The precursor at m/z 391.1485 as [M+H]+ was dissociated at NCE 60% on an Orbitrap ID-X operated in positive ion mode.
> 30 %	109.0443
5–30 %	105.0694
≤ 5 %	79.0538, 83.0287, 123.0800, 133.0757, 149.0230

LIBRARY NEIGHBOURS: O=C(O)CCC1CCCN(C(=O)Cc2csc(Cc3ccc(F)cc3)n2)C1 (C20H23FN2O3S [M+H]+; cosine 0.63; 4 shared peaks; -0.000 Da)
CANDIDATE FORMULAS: C20H23FN2O3S (-0.3 ppm), C23H22N2O2S (+2.6 ppm), C19H22N2O7 (-3.8 ppm); 68 CHNOPSFCl formulas within 5 ppm
FORMULA: C20H23FN2O3S
DIAGNOSTIC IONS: 109.0443 = fluorobenzyl
RDBE: 10
GROUPS: lactam; sulfonamide; benzene ring; aryl fluoride
SMILES: c1cc(F)ccc1CN1CC(CNS(=O)(=O)c2ccc(C)cc2C)CC1=O
